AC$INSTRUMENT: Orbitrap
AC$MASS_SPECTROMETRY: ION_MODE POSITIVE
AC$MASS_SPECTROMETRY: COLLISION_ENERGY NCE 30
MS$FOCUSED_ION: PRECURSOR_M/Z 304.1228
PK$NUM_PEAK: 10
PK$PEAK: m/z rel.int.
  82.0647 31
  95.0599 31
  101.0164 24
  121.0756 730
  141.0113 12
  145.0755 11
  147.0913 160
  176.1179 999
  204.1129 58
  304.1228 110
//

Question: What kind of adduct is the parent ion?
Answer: [M+H]+
Question: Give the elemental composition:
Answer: C14H17N5OS
Question: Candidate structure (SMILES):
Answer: C1CN(c2ccccn2)CCN1CC(=O)Nc1nccs1
